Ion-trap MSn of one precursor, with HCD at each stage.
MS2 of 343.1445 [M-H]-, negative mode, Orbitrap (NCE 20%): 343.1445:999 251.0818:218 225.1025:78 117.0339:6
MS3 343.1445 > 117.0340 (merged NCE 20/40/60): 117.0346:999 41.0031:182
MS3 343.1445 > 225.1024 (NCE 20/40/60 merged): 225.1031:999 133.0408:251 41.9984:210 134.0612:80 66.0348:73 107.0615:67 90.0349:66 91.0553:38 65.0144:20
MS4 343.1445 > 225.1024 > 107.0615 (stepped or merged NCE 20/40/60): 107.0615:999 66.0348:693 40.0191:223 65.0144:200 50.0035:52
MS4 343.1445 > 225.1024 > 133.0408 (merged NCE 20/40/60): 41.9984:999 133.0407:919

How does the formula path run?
C22H19N2O2- -(C14H14N2O)-> C8H5O-
C22H19N2O2- -(C8H6O)-> C14H13N2O- -(C8H6O)-> C6H7N2-
C22H19N2O2- -(C8H6O)-> C14H13N2O- -(C7H8)-> C7H5N2O-
formula	C22H20N2O2
smiles	Cc1ccccc1C(=O)Nc1cccc(NC(=O)Cc2ccccc2)c1
